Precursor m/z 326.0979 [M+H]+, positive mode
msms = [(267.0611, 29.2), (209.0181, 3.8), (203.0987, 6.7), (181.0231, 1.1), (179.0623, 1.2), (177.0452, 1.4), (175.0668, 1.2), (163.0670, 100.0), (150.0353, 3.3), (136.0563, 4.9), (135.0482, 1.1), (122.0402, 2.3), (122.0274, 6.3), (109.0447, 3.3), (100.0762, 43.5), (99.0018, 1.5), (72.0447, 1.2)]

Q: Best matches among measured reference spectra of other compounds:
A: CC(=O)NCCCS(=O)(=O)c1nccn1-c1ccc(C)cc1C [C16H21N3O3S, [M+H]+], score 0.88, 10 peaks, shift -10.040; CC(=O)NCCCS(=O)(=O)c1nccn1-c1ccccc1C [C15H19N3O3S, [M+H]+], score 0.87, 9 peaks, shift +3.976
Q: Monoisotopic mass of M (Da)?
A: 325.0896
Q: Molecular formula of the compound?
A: C14H16FN3O3S
Q: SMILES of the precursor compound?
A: CC(=O)NCCCS(=O)(=O)c1nccn1-c1cccc(F)c1
Q: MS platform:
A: Bruker timsTOF Pro 2
Q: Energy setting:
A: 40 eV
